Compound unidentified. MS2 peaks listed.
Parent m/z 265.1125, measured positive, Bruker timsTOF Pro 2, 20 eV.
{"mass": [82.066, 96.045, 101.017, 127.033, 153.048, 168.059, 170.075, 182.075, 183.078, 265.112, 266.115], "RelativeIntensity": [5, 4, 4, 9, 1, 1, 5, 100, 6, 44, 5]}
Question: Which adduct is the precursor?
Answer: [M+H]+
Question: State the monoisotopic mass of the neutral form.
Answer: 264.1045
Question: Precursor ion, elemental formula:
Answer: C12H17N4OS+
Question: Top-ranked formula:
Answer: C12H16N4OS
Question: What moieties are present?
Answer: tertiary amine, piperazine, thiazole
Question: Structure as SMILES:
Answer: Cc1cnc(CN2CCN(c3nccs3)CC2)o1
Question: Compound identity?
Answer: 1-[(5-methyl-1,3-oxazol-2-yl)methyl]-4-(1,3-thiazol-2-yl)piperazine
